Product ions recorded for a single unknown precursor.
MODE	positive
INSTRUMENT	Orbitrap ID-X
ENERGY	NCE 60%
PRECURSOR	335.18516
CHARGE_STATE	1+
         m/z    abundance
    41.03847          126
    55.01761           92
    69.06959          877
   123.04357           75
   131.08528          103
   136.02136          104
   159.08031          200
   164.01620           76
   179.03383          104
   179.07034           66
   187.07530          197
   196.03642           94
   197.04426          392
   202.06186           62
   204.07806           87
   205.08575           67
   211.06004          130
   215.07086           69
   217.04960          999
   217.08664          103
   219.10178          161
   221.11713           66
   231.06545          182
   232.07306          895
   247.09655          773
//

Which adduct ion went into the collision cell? [M+H]+. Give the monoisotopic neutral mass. 334.1780. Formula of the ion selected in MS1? C19H27O5+. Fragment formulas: 247.09655 C14H15O4+, 232.07306 C13H12O4+, 231.06545 C13H11O4+, 217.04960 C12H9O4+, 197.04426 C9H9O5+, 187.07530 C12H11O2+, 159.08031 C11H11O+, 69.06959 C5H9+. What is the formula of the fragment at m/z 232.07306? C13H12O4+. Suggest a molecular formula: C19H26O5. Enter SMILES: COC(=O)c1c2c(c(OC)c3c1CCC(C)(C)O3)OC(C)(C)CC2.
